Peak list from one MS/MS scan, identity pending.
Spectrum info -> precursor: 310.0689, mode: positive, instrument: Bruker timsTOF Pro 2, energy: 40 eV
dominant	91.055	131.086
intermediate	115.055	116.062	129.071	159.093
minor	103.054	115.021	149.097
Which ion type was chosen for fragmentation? [M+H]+. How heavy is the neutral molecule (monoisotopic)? 309.0606. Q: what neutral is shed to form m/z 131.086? C3H5N3O2S2. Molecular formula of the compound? C13H15N3O2S2. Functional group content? aniline nitrogen, sulfonamide, benzene ring. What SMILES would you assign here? Cc1nnc(NS(=O)(=O)c2ccc3c(c2)CCCC3)s1.
